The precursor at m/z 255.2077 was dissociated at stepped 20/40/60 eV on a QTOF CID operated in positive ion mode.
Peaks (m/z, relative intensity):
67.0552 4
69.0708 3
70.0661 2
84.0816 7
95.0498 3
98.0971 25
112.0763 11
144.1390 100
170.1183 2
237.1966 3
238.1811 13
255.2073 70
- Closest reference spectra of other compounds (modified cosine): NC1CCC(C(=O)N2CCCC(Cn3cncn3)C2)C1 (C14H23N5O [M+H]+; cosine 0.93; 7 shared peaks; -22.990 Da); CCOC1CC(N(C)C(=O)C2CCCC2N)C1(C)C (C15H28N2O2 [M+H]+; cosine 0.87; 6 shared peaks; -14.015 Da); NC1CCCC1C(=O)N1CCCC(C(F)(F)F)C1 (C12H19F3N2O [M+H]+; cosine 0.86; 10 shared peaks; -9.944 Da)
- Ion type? [M+H]+
- What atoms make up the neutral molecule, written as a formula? C14H26N2O2
- Main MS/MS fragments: 238.1811 C14H24NO2+; 144.1390 C8H18NO+; 112.0763 C6H10NO+; 98.0971 C6H12N+; 84.0816 C5H10N+
- Which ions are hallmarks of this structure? 84.0816 = tetrahydropyridinium (piperidine type)
- Output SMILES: CCOCC1CCCN(C(=O)C2CCCC2N)C1
- Proper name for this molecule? 2-[3-(ethoxymethyl)piperidine-1-carbonyl]cyclopentan-1-amine
